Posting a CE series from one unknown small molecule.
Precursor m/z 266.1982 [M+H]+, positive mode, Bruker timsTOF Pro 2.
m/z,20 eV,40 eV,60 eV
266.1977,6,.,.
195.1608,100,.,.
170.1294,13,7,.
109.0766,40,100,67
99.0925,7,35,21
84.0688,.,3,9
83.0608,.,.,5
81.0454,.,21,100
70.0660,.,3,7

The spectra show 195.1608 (C10H19N4+) as the strongest signal at low energy, with 81.0454 (C4H5N2+) taking its place at high energy.
Q: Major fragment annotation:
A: 195.1608 C10H19N4+, 170.1294 C8H16N3O+, 109.0766 C6H9N2+, 99.0925 C5H11N2+, 81.0454 C4H5N2+
Q: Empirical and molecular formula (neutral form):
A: C13H23N5O
Q: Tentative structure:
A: CCNC(=O)N1CCN(Cc2nccn2CC)CC1
